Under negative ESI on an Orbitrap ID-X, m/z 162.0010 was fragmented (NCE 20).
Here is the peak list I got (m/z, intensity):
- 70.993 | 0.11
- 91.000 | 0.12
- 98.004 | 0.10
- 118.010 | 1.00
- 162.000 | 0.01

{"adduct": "[M-H]-", "neutral_mass": "163.0081", "formula": "C5H3F2NO3", "precursor_ion": "C5H2F2NO3-", "smiles": "O=C(O)c1ocnc1C(F)F"}
